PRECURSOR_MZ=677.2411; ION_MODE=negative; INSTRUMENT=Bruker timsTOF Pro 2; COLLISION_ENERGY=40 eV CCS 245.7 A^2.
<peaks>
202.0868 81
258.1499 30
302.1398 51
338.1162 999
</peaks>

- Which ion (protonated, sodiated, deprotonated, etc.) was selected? [2M-H]-
- What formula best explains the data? C17H22ClNO4
- Any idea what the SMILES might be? CCCC(NC(=O)C1(c2ccccc2Cl)CCOCC1)C(=O)O
